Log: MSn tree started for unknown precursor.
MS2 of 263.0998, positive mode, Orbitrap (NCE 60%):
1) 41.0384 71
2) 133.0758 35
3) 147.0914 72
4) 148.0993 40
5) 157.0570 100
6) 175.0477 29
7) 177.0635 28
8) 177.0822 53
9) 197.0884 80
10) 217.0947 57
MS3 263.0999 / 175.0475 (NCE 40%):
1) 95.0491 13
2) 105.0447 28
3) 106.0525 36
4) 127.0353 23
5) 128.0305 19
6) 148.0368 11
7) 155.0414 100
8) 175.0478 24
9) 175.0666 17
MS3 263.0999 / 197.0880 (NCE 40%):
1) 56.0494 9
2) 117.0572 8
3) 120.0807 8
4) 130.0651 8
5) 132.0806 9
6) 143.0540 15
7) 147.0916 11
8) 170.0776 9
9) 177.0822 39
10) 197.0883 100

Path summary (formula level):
C11H14F3N2O2+, minus C4H8O2 gives C7H6F3N2+
C11H14F3N2O2+, minus CH3FO2 gives C10H11F2N2+
- What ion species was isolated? [M+H]+
- Which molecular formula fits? C11H13F3N2O2
- Translate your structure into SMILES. CCC(C(=O)O)n1nc(C(F)(F)F)c2c1CCC2
